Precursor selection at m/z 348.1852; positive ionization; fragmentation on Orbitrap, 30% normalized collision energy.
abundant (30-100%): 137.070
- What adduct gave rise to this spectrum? [M+H]+
- Possible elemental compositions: C17H25N5OS (-0.2 ppm), C17H31ClNO2P (-0.5 ppm), C11H28Cl2FN7 (+3.4 ppm); 19 CHNOPSFCl formulas within 5 ppm
- So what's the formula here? C17H25N5OS
- Top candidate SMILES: CCc1nc(CN2CCN(C(=O)c3c(C)nn(C)c3C)CC2)cs1
